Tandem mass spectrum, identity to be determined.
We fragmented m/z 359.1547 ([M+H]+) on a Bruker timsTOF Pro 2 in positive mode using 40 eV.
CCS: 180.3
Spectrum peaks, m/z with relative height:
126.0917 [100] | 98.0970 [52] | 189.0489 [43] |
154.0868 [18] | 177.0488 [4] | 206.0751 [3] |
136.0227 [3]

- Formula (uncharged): C18H22N4O2S
- Detected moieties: amide, lactam, pyridine, thiazole
- Identify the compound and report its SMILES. O=C(CN1CCCCCC1=O)NCCc1nc(-c2ccccn2)cs1
- Which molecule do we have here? 2-(2-oxoazepan-1-yl)-N-{2-[4-(pyridin-2-yl)-1,3-thiazol-2-yl]ethyl}acetamide
